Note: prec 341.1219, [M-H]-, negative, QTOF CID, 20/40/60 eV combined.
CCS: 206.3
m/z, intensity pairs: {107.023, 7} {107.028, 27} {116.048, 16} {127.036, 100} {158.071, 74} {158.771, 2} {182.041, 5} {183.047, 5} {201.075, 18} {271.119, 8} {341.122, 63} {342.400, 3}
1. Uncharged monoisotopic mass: 342.1292
2. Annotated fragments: 158.071 C9H8N3-, 127.036 C7H5F2-
3. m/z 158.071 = C9H8N3-
4. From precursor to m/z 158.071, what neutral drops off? C9H7F2NO
5. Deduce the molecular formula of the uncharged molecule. C18H16F2N4O
6. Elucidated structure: N(CCc1cc(F)cc(F)c1)C(=O)Cn1cnc(-c2ccccc2)n1
